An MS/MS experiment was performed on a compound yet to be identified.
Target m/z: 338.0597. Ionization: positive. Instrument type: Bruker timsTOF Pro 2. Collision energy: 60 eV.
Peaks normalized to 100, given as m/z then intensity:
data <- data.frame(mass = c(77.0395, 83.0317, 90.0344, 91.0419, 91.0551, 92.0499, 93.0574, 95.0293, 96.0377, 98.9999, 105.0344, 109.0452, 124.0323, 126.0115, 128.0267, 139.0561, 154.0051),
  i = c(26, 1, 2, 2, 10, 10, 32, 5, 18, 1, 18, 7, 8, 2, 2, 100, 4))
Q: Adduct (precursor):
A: [M+H]+
Q: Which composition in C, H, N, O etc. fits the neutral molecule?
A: C16H13ClFNO4
Q: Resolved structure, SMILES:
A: c1(OC)ccc(CC(=O)Nc2ccc(C(=O)O)c(Cl)c2)cc1F
